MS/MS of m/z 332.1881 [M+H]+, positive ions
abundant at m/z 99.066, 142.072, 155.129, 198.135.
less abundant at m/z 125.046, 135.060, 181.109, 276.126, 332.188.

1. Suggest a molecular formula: C17H22FN5O
2. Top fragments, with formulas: 276.126 C13H15FN5O+, 198.135 C8H16N5O+, 181.109 C8H13N4O+, 155.129 C7H15N4+, 142.072 C4H8N5O+, 135.060 C9H8F+, 125.046 C4H5N4O+, 99.066 C3H7N4+
3. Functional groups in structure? urea; benzene ring; aryl fluoride
4. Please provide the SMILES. C(C)(C)(C)n1ncnc1CNC(=O)NC1CCc2cc(F)ccc21
5. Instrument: Orbitrap ID-X
6. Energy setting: NCE 15%
